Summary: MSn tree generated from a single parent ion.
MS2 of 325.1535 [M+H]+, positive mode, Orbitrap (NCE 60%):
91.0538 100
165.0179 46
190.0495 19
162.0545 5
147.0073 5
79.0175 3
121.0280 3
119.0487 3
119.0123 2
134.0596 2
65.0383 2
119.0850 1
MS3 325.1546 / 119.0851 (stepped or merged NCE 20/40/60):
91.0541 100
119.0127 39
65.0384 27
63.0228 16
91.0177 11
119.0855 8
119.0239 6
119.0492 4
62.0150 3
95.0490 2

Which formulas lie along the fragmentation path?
C19H21N2O3+, minus C10H10N2O3 gives C9H11+
1. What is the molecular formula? C19H20N2O3
2. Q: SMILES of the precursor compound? CC(CNC(=O)c1ccc2c(c1)C(=O)NCCO2)c1ccccc1
